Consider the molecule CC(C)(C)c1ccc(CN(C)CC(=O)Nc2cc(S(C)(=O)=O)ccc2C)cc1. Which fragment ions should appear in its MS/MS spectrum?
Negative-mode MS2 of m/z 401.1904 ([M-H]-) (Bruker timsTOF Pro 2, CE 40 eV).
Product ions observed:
169.021(15)(C7H7NO2S-) 184.044(100)(C8H10NO2S-)
196.008(11)(C8H6NO3S-) 307.180(3)(C20H23N2O-)
401.191(24)(C22H29N2O3S-)
CCS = 213.7
